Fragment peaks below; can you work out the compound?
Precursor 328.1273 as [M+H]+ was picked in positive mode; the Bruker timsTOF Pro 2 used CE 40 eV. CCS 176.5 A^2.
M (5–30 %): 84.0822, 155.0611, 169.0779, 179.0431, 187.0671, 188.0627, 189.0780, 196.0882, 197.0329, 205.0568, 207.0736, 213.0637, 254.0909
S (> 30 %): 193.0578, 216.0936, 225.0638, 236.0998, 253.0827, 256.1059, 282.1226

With [M+H]+ as the ion type, we get M = 328.1273 - 1.0073 = 327.1200.
10 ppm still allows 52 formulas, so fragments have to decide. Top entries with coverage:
C16H20F2NO2P +0.2 ppm, 100%
C15H16F3N3O2 +1.7 ppm, 100%
C13H13N9O2 +2.5 ppm, 100%
C11H18N7O3P -2.6 ppm, 96%
C9H21N5O6S -3.8 ppm, 96%
The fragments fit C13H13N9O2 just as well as C15H16F3N3O2, but the true formula is C15H16F3N3O2 (+1.7 ppm, RDBE 8).
Assigned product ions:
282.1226 C14H15F3N3+, loss of CH2O2
256.1059 C12H13F3N3+, loss of C3H4O2
236.0998 C12H12F2N3+, loss of C3H5FO2
225.0638 C11H8F3N2+, loss of C4H9NO2
216.0936 C12H11FN3+, loss of C3H6F2O2
Each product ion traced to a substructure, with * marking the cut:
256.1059 *N1CCN(c2ccc(C(F)(F)F)c(C#N)c2)CC1
Which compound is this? 5-[4-(2-hydroxypropanoyl)piperazin-1-yl]-2-(trifluoromethyl)benzonitrile, C15H16F3N3O2, SMILES CC(O)C(=O)N1CCN(c2ccc(C(F)(F)F)c(C#N)c2)CC1.
